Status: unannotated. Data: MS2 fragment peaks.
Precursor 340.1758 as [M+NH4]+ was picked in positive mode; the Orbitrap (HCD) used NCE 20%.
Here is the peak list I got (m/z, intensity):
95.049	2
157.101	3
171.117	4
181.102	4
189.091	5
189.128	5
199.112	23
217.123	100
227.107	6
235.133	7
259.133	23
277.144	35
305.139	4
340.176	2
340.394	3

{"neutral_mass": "322.1416", "precursor_ion": "C17H26NO6+", "fragments": "277.144 C16H21O4+; 259.133 C16H19O3+; 235.133 C14H19O3+; 217.123 C14H17O2+; 199.112 C14H15O+", "formula": "C17H22O6", "rdbe": "7", "class": "Lipids and lipid-like molecules > Prenol lipids > Terpene lactones", "np_class": "Terpenoids; Sesquiterpenoids", "groups": "ester, lactone, alcohol", "smiles": "C1(O)(COC(C)=O)C(=O)OC2C3C(=C)C(O)CC3C(=C)CCC21", "name": "Solstitialin A 13-acetate"}
